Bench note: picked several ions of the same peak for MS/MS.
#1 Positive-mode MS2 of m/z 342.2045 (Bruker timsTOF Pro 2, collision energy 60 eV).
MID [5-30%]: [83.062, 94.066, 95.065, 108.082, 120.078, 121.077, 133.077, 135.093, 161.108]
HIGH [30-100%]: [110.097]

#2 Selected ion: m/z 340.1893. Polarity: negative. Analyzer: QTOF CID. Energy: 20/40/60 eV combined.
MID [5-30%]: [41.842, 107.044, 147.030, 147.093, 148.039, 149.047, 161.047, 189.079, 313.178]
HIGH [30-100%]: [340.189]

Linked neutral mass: 341.1972 from 342.2045 as [M+H]+, 341.1966 from 340.1893 as [M-H]-
Formula:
C17H23N7O
Determine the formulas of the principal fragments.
from the [M-H]- precursor, 313.178 C16H21N6O-, 189.079 C9H9N4O-, 161.047 C7H5N4O-, 149.047 C6H5N4O-, 147.030 C6H3N4O-
In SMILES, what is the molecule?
Cc1noc2ncnc(NCC3CCCN(C)C3c3cncn3C)c12
